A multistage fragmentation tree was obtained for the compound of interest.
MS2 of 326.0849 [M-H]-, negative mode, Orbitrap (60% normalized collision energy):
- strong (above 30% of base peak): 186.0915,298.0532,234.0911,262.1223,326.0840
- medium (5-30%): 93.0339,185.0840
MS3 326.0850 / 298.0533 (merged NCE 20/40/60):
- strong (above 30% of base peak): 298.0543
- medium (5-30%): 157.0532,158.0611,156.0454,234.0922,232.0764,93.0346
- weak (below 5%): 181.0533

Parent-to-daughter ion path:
C18H16NO3S-, minus C2H4 gives C16H12NO3S-
Question: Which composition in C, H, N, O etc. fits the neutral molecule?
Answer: C18H17NO3S
Question: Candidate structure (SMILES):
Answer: O=S(=O)(Nc1ccc2oc3c(c2c1)CCCC3)c1ccccc1
